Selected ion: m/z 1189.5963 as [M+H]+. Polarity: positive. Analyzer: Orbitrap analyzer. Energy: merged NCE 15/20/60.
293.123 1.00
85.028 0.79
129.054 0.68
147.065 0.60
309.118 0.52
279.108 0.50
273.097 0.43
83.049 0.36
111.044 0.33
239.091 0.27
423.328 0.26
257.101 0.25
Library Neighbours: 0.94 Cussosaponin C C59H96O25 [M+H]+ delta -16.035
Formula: C58H92O25
Class: Lipids and lipid-like molecules / Prenol lipids
Np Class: Terpenoids; Triterpenoids; Oleanane triterpenoids
Smiles: C=C1CCC2(C(=O)OC3OC(COC4OC(CO)C(OC5OC(C)C(O)C(O)C5O)C(O)C4O)C(O)C(O)C3O)CCC3(C)C(=CCC4C5(C)CCC(OC6OCC(O)C(O)C6OC6OC(C)C(O)C(O)C6O)C(C)(C)C5CCC43C)C2C1
Name: ciwujianoside B
Main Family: Araliaceae
